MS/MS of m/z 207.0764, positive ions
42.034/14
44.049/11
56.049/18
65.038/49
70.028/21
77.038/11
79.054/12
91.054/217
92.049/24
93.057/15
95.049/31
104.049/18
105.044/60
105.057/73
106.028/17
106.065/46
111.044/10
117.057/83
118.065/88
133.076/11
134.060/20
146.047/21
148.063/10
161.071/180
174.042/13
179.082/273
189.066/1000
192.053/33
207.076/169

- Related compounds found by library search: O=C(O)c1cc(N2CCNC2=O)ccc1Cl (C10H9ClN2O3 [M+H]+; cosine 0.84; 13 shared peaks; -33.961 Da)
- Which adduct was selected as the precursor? [M+H]+
- From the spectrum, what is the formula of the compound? C10H10N2O3
- Product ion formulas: 189.066 C10H9N2O2+; 179.082 C9H11N2O2+; 161.071 C9H9N2O+; 118.065 C8H8N+; 117.057 C8H7N+
- Annotated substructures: carboxylic acid, urea, benzene ring
- Give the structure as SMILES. O=C(O)c1cccc(N2CCNC2=O)c1
- Instrument: Orbitrap ID-X
- Energy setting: merged NCE 20/30/45/60
